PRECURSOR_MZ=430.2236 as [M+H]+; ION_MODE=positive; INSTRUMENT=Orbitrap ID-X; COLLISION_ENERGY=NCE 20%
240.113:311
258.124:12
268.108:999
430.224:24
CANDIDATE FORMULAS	C25H27N5O2 (-0.4 ppm), C12H29ClF5N9 (+2.0 ppm), C19H38Cl2FN3S (+3.7 ppm); 45 CHNOPSFCl formulas within 5 ppm
FORMULA	C25H27N5O2
PRECURSOR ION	C25H28N5O2+
FRAGMENTS	268.108 C15H14N3O2+, 240.113 C14H14N3O+
SMILES	CCCc1nnc(-c2cc3ccccc3n2CC(=O)N2CCN(c3ccccc3)CC2)o1
